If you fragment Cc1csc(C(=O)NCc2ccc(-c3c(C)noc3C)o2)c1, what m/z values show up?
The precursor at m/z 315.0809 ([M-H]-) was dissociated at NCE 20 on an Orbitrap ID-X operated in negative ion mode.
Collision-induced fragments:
41.998 ... 94%, 97.011 ... 61%, 125.035 ... 30%, 162.055 ... 35%, 315.080 ... 100%
